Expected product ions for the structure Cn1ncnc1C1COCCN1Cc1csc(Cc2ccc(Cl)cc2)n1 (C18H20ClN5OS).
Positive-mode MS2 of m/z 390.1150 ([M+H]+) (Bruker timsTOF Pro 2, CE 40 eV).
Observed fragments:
[125.0162, 10] C5H5N2S+; [222.0146, 100] C11H9ClNS+; [236.0305, 5] C12H11ClNS+; [279.0359, 11] C13H12ClN2OS+; [307.0677, 38] C15H16ClN2OS+
CCS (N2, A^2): 184.2
